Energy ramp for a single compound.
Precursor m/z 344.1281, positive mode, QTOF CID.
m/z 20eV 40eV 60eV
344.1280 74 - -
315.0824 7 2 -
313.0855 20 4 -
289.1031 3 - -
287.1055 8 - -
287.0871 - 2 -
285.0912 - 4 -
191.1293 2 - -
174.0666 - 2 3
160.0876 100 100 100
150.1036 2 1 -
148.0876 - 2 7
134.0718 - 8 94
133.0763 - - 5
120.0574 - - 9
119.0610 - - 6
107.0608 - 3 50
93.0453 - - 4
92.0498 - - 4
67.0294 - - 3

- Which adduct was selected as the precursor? [M+H]+
- Annotate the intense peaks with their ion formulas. 313.0855 C16H14ClN4O+, 160.0876 C9H10N3+, 134.0718 C7H8N3+
- Determine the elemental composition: C17H18ClN5O
- Predicted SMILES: CNC(=O)c1cc(Cl)ccc1NCc1cn2c(C)cc(C)nc2n1
- Name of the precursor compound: 5-chloro-2-[({5,7-dimethylimidazo[1,2-a]pyrimidin-2-yl}methyl)amino]-N-methylbenzamide
